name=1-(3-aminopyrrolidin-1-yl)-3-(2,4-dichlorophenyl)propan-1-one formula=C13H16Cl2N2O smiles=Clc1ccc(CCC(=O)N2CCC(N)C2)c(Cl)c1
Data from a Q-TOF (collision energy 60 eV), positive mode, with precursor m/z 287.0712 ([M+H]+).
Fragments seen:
strong (>30%): 158.9769 102.0468 101.0393
medium (5-30%): 137.0159 123.0001 124.0079 89.0392 75.0237
weak (<5%): 99.0002 172.9915 70.0657 132.9609
CCS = 161.2
